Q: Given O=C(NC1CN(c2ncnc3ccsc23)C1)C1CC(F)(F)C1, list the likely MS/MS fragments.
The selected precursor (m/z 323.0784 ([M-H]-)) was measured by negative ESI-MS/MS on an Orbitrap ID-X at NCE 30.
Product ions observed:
DOMINANT (> 30 %): 120.045 [C7H6NO-] 150.012 [C6H4N3S-] 303.071 [C14H12FN4OS-]. INTERMEDIATE (5–30 %): 41.998 [CNO-] 94.029 [C5H4NO-] 114.035 140.051 231.034 [C10H7N4OS-] 283.065 [C14H11N4OS-]. MINOR (≤ 5 %): 93.034 [C6H5O-] 176.028 [C8H6N3S-] 249.044.
